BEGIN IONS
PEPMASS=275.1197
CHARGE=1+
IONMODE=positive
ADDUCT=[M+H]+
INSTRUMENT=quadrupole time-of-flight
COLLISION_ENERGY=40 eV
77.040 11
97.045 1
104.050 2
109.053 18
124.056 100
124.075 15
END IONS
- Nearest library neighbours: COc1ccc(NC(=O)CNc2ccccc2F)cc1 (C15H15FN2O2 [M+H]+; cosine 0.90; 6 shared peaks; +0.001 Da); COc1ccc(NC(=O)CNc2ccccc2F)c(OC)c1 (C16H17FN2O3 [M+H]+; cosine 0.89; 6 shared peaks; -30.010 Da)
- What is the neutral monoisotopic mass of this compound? 274.1118
- Formula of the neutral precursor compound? C15H15FN2O2
- Functional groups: amide; methoxy; aniline nitrogen; benzene ring; aryl fluoride
- Canonical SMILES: COc1ccccc1NC(=O)CNc1ccccc1F
- Name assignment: 2-[(2-fluorophenyl)amino]-N-(2-methoxyphenyl)acetamide
